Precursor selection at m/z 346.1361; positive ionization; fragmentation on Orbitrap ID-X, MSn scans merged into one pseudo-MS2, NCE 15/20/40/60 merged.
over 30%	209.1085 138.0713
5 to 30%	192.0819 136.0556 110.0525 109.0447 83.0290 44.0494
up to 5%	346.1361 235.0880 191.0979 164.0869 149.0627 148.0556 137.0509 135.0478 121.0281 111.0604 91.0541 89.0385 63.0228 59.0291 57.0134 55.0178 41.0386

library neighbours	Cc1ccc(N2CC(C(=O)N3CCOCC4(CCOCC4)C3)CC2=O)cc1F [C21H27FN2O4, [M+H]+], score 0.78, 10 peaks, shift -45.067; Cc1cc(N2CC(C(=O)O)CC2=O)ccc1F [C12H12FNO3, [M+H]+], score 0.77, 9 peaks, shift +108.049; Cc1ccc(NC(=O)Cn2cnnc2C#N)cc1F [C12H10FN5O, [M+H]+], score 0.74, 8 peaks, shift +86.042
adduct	[M+H]+
formula	C18H17F2N3O2
fragments	209.1085 C11H14FN2O+; 138.0713 C8H9FN+; 109.0447 C7H6F+
diagnostic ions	109.0447 = fluorobenzyl
name	3-[1-(4-FLUORO-3-METHYLPHENYL)-2-OXOPYRROLIDIN-3-YL]-1-(4-FLUOROPHENYL)UREA
smiles	Cc1cc(N2CCC(NC(=O)Nc3ccc(F)cc3)C2=O)ccc1F
